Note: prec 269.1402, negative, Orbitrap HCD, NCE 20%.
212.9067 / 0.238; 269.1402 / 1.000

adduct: [M-H]-
candidate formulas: C7H22N6O3S (+0.2 ppm), C15H18N4O (-2.2 ppm), C10H18F4N4 (+2.7 ppm), C14H22O5 (+2.8 ppm), C8H15FN10 (+3.5 ppm); 9 CHNOPSFCl formulas within 5 ppm
formula: C15H18N4O
